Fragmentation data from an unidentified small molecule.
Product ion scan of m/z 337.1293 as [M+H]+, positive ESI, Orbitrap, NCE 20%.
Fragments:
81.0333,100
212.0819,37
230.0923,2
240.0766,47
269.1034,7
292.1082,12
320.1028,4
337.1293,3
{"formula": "C18H16N4O3", "smiles": "Cc1nnc(-c2cc3ccccc3n2CC(=O)NCc2ccco2)o1"}
